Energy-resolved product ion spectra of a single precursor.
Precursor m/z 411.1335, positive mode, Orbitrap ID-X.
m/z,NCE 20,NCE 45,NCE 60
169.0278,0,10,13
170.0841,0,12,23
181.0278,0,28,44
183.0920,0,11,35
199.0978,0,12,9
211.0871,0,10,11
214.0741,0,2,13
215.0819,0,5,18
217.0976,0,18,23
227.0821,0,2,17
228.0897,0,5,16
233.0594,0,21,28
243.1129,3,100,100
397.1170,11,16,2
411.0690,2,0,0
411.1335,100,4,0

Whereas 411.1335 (C20H20ClN6O2+) is the most intense fragment under gentle conditions, 243.1129 (C14H15N2O2+) prevails under harsh ones.
ADDUCT	[M+H]+
FRAGMENTS	397.1170 C19H18ClN6O2+, 243.1129 C14H15N2O2+, 227.0821 C13H11N2O2+, 217.0976 C12H13N2O2+, 215.0819 C12H11N2O2+, 211.0871 C13H11N2O+, 199.0978 C11H11N4+, 183.0920 C12H11N2+
FORMULA	C20H19ClN6O2
SMILES	COC(=O)c1ccc2nc(C3CCN(c4ncnc5[nH]cc(Cl)c45)CC3)[nH]c2c1
